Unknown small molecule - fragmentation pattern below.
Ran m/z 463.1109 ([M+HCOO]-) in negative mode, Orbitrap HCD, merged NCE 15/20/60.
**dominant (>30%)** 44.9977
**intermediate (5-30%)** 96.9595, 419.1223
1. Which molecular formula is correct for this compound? C19H22N4O3S2
2. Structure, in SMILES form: Cc1ccc(C)c(Cn2nc3ccc(S(=O)(=O)N4CCSCC4)cn3c2=O)c1
